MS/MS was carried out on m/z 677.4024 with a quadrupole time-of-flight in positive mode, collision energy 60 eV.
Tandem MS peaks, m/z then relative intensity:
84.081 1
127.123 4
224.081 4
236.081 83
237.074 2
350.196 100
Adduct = [2M+Na]+
Formula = C18H25N5O
Precursor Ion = C36H50N10NaO2+
Smiles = CCN1CCN(CCC(=O)Nc2ccn(-c3ccccc3)n2)CC1
